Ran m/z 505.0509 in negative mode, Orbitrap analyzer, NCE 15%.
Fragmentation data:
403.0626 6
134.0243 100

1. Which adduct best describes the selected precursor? [M+Cl]-
2. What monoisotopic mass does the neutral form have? 470.0814
3. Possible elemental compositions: C20H12F6N4O3 (+0.3 ppm), C13H12F6N10OS (-1.2 ppm), C10H21F6N4O6PS (-1.8 ppm); 218 CHNOPSFCl formulas within 5 ppm
4. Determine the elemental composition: C20H12F6N4O3
5. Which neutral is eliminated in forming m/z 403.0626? CH4ClFO2
6. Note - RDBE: 14
7. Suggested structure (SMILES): n1cc(NC(=O)c2cc(-c3ccco3)on2)cn1Cc1ccc(C(F)(F)F)cc1C(F)(F)F
8. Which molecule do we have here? Ceapin-A7
